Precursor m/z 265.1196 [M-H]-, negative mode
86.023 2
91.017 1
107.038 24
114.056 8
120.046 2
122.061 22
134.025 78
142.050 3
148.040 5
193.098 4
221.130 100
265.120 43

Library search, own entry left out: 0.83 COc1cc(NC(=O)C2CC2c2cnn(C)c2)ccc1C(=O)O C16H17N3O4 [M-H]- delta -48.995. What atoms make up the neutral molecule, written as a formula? C13H18N2O4. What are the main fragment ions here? 221.130 C12H17N2O2-; 134.025 C7H4NO2-; 122.061 C7H8NO-; 114.056 C5H8NO2-; 107.038 C6H5NO-. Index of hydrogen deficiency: 6. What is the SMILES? CCN(CC(=O)O)CC(=O)Nc1cccc(OC)c1. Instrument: Bruker timsTOF Pro 2. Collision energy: 20/40/60 eV combined. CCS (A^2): 164.0.
